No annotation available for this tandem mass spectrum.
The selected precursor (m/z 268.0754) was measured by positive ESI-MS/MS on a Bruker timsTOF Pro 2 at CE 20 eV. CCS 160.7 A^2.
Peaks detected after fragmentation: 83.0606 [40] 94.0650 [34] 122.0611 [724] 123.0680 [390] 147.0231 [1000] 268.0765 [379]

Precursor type [M+H]+; M(neutral) = 268.0754 - 1.0073 = 267.0681 Da.
Mass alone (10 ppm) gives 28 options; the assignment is C11H13N3O3S, error +1.4 ppm, RDBE 7.
What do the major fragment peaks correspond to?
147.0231 C4H7N2O2S+, loss of C7H7NO
123.0680 C7H9NO+, loss of C4H5N2O2S
122.0611 C7H8NO+, loss of C4H6N2O2S
94.0650 C6H8N+, loss of C5H6N2O3S
83.0606 C4H7N2+, loss of C7H7NO3S
Record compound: N-(2-hydroxy-3-methylphenyl)-1-methyl-1H-pyrazole-4-sulfonamide [C11H13N3O3S] Cc1cccc(NS(=O)(=O)c2cnn(C)c2)c1O
